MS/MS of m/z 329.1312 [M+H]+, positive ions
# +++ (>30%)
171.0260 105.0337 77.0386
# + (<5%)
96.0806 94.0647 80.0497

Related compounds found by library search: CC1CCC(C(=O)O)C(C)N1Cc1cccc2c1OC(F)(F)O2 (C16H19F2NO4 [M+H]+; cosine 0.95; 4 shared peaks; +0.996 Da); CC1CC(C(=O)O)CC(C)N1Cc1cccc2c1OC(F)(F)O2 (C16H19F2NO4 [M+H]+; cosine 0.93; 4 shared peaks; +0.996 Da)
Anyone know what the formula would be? C15H18F2N2O4
What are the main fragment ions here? 171.0260 C8H5F2O2+, 105.0337 C7H5O+, 96.0806 C6H10N+, 77.0386 C6H5+
Molecule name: 2-{1-[(2,2-difluoro-1,3-dioxaindan-5-yl)methyl]-3-hydroxypiperidin-3-yl}acetamide
Structure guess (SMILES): NC(=O)CC1(O)CCCN(Cc2ccc3c(c2)OC(F)(F)O3)C1
Instrument: Bruker timsTOF Pro 2
Energy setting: 60 eV
CCS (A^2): 171.8
